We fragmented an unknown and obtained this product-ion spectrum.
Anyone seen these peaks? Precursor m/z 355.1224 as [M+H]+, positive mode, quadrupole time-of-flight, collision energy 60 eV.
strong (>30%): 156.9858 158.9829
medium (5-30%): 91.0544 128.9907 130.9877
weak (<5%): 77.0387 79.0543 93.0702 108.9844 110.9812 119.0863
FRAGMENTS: 156.9858 C7H3ClFO+, 128.9907 C6H3ClF+, 91.0544 C7H7+
FORMULA: C17H20ClFN2O3
SMILES: NC(=O)C1CCC(C2CCN(C(=O)c3c(F)cccc3Cl)CC2)O1
